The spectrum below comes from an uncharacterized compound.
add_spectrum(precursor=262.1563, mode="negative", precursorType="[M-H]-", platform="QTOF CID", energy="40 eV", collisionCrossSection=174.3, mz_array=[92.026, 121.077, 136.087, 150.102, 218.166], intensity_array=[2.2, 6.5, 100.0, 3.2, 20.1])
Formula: C14H21N3O2
Output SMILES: CC(C)c1nccc(N2CCCCC2CC(=O)O)n1
